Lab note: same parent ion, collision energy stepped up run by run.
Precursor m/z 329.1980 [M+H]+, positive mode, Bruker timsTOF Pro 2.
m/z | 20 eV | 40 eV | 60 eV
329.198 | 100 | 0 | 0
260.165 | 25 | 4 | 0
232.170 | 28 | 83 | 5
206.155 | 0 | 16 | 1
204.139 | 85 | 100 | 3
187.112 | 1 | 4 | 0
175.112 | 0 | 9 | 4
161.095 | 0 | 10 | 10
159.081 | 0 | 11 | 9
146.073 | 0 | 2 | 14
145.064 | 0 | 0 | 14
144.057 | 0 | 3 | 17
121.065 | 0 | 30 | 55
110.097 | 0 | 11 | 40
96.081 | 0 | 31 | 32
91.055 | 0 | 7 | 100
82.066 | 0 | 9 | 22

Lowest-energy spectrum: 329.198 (C18H25N4O2+) on top. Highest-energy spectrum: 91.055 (C7H7+) on top.
From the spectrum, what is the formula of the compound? C18H24N4O2. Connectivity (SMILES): COc1ccccc1CC1CCN(C(=O)C(C)n2cncn2)CC1. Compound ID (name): 1-{4-[(2-methoxyphenyl)methyl]piperidin-1-yl}-2-(1H-1,2,4-triazol-1-yl)propan-1-one.
